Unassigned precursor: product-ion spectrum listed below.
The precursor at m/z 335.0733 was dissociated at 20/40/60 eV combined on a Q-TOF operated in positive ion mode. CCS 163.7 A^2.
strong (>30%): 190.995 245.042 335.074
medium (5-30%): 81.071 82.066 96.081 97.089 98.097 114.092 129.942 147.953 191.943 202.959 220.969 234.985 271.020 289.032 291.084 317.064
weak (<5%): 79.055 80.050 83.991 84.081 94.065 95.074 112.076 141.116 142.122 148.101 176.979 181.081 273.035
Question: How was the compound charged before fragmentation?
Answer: [M+H]+
Question: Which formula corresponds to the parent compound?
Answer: C12H18N2O5S2
Question: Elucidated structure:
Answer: CCOCC1CCCN(S(=O)(=O)c2csnc2C(=O)O)C1
